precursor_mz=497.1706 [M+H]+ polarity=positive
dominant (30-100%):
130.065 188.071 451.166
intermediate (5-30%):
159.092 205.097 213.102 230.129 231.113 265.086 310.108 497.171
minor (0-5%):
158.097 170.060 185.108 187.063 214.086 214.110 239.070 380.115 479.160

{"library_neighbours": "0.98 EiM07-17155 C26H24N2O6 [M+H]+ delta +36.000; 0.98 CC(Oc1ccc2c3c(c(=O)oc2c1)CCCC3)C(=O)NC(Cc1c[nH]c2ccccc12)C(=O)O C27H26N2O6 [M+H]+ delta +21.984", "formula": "C29H24N2O6", "fragments": "451.166 C28H23N2O4+, 310.108 C18H16NO4+, 265.086 C17H13O3+, 231.113 C13H15N2O2+, 205.097 C11H13N2O2+, 188.071 C11H10NO2+, 159.092 C10H11N2+, 130.065 C9H8N+", "diagnostic_ions": "159.092 = tryptophan immonium; 130.065 = indolylmethyl (quinolinium)", "smiles": "CC(Oc1ccc2c(-c3ccccc3)cc(=O)oc2c1)C(=O)NC(Cc1c[nH]c2ccccc12)C(=O)O", "name": "EiM07-19711", "instrument": "Orbitrap ID-X", "collision_energy": "NCE 20%"}
